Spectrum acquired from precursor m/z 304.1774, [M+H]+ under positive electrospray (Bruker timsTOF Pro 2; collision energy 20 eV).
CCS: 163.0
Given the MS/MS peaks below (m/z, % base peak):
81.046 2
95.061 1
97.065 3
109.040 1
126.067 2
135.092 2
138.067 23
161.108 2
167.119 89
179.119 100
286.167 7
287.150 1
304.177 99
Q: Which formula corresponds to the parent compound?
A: C15H21N5O2
Q: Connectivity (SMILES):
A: Cn1nccc1C1OCCCC1CNC(=O)Cn1cccn1
